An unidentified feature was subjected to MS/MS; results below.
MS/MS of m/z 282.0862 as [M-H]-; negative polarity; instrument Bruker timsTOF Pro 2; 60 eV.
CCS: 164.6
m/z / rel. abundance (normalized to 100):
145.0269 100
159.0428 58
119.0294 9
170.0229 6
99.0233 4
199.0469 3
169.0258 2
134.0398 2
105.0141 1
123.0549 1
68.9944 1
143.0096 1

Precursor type [M-H]-; M(neutral) = 282.0862 + 1.0073 = 283.0935 Da.
27 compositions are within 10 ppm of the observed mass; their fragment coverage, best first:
C13H12F3N3O +0.8 ppm, 100%
C8H10FN9O2 -2.4 ppm, 96%
C9H19FN3O2PS +5.3 ppm, 94%
C11H9N9O +1.7 ppm, 92%
C10H19ClFN3OS +4.7 ppm, 92%
Checked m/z 68.9944 again - fits CF3- under C13H12F3N3O, nothing fits under C8H10FN9O2.
We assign C13H12F3N3O, which fits the MS/MS peaks best (+0.8 ppm; RDBE = 8).
Which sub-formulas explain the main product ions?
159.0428 C8H6F3-, loss of C5H5N3O
145.0269 C7H4F3-, loss of C6H7N3O
119.0294 C8H4F-, loss of C5H7F2N3O
Annotation: n1oc(NCc2cccc(C(F)(F)F)c2)nc1C1CC1, C13H12F3N3O
